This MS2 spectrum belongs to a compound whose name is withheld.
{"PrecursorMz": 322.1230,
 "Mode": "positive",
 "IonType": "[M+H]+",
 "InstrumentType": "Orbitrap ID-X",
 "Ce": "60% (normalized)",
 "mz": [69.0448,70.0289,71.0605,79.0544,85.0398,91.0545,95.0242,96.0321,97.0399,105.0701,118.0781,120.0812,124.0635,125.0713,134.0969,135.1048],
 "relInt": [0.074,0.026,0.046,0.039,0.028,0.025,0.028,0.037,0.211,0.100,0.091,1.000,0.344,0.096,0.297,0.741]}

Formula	C15H19N3O3S
Smiles	Cc1cccc(N(C)S(=O)(=O)c2cnn3c2OCCC3)c1C
